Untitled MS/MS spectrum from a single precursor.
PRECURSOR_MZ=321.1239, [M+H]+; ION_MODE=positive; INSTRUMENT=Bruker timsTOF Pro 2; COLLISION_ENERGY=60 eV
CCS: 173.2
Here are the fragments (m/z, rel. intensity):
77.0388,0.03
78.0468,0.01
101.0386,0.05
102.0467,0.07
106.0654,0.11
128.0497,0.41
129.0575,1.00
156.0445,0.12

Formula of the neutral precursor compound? C19H16N2O3
In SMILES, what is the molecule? c1(NC(=O)c2ccc3ncccc3c2)ccc(CCC(=O)O)cc1
Compound: 3-[4-(quinoline-6-amido)phenyl]propanoic acid
